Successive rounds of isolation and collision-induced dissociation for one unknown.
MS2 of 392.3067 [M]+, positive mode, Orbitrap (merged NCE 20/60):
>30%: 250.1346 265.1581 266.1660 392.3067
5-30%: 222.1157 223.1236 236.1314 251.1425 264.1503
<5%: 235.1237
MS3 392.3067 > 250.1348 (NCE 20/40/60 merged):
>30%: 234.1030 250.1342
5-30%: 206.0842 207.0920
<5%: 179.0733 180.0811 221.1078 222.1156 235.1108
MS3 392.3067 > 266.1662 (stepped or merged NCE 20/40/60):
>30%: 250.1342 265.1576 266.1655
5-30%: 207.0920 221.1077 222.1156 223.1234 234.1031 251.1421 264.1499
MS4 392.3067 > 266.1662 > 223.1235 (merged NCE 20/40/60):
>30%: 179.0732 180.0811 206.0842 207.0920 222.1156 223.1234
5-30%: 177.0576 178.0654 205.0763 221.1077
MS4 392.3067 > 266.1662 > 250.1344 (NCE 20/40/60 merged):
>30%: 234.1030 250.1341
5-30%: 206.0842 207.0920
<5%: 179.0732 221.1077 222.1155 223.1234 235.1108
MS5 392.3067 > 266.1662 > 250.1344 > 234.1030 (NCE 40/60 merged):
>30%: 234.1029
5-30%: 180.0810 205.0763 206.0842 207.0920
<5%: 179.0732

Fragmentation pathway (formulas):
C26H38N3+ -(C10H22)-> C16H16N3+
C26H38N3+ -(C9H18)-> C17H20N3+ -(C2H5N)-> C15H15N2+
C26H38N3+ -(C9H18)-> C17H20N3+ -(CH4)-> C16H16N3+ -(CH4)-> C15H12N3+
Question: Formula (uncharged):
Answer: C26H38N3+
Question: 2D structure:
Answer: CCCCCCCCC[n+]1c2cc(N(C)C)ccc2cc2ccc(N(C)C)cc21
